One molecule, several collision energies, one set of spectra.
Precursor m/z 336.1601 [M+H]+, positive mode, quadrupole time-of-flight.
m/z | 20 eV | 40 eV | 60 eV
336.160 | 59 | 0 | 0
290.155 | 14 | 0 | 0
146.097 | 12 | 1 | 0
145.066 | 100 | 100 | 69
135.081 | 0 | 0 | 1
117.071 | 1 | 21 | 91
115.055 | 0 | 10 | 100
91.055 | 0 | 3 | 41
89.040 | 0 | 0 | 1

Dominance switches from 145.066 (C10H9O+) to 115.055 (C9H7+) across the collision energy range.
{"fragments": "290.155 C20H20NO+, 146.097 C10H12N+, 145.066 C10H9O+, 117.071 C9H9+, 115.055 C9H7+, 91.055 C7H7+", "formula": "C21H21NO3", "smiles": "O=C(c1ccc2c(c1)CCC2)N1CCC(C(=O)O)(c2ccccc2)C1"}
